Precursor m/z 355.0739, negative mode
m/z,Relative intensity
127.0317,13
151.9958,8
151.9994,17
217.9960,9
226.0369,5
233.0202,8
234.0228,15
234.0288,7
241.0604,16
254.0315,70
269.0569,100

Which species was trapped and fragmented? [M+HCOO]-. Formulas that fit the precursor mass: C12H14F4N2OS (-1.9 ppm), C13H20Cl2O4 (+5.9 ppm), C11H20Cl2N4S (-9.3 ppm); 66 CHNOPSFCl formulas within 10 ppm. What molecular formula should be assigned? C12H14F4N2OS. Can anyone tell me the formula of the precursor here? C13H15F4N2O3S-. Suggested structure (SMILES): FC(F)(F)CN(C)C(=O)CNc1ccc(SC)c(F)c1. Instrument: Bruker timsTOF Pro 2. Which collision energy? stepped 20/40/60 eV. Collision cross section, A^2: 173.9.
